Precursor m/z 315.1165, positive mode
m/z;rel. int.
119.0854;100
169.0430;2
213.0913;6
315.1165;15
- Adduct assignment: [M+H]+
- Molecular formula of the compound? C17H18N2O2S
- Annotated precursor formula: C17H19N2O2S+
- Product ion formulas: 119.0854 C9H11+
- Proposed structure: Cc1ccc(C)c(CSC2=NCCN2C(=O)c2ccco2)c1
- Instrument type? Orbitrap ID-X
- CE: NCE 20
